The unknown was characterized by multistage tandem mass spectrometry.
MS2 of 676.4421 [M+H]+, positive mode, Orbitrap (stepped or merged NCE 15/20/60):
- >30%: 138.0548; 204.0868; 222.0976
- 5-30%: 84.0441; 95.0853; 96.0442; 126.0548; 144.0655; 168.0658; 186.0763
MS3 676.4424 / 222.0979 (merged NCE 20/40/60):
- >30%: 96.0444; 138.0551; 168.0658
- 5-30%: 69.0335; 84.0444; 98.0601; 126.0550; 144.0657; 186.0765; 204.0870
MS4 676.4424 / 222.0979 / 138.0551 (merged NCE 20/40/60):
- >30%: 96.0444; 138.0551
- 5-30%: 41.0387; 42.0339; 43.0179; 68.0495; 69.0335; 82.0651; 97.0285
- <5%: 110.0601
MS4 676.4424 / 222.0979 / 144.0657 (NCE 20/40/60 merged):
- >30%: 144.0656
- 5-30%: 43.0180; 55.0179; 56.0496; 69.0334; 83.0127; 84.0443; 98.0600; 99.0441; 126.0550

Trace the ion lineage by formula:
C38H62NO9+, minus C30H46O3 gives C8H16NO6+, minus CH8O4 gives C7H8NO2+
C38H62NO9+, minus C30H46O3 gives C8H16NO6+, minus C2H6O3 gives C6H10NO3+
Formula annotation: C38H61NO9. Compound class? Terpene glycosides. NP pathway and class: Terpenoids; Triterpenoids. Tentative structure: C1(OC2OC(CO)C(O)C(O)C2NC(C)=O)CCC2(C)C(CCC3(C)C2CC=C2C4CC(C)(C)CCC4(C(=O)O)C(O)CC23C)C1(C)C.
